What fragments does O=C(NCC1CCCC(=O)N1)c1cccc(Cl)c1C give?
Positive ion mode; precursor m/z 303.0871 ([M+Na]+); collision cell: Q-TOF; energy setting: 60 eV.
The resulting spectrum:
strong (>30%): 91.054
medium (5-30%): 65.039 110.063 115.054 122.059 133.075
weak (<5%): 94.039 95.051 107.075 123.007 131.072 132.083
Ion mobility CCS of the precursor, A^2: 172.5
